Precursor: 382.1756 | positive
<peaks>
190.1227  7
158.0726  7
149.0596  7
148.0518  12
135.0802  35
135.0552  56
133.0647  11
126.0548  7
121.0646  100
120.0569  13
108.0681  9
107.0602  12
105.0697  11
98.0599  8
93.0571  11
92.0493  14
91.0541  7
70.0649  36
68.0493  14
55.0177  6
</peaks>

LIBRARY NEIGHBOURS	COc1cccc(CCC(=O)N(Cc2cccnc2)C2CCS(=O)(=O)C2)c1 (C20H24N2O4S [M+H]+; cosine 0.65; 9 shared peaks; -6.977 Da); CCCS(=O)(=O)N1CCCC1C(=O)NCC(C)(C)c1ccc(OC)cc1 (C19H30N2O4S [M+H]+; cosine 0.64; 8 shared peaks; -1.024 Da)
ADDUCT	[M+H]+
CANDIDATE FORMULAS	C19H25F2N3OS (-0.8 ppm), C21H23N3O4 (-1.4 ppm), C22H24FN3S (+2.2 ppm), C15H29Cl2N5O2 (-4.0 ppm); 39 CHNOPSFCl formulas within 5 ppm
FORMULA	C21H23N3O4
FRAGMENTS	148.0518 C9H8O2+; 135.0802 C9H11O+; 135.0552 C7H7N2O+; 121.0646 C8H9O+; 120.0569 C8H8O+; 92.0493 C6H6N+; 70.0649 C4H8N+; 68.0493 C4H6N+
SMILES	COc1ccc(C2C(C(=O)NCc3ccncc3)OCC(=O)N2C2CC2)cc1
INSTRUMENT	Orbitrap ID-X
COLLISION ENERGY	NCE 60
